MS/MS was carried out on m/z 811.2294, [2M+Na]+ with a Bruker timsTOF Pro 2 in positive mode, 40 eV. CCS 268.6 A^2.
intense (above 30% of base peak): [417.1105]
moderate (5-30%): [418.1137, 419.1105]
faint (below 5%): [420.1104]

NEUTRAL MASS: 394.1199
FORMULA: C18H22N2O6S
RDBE: 9
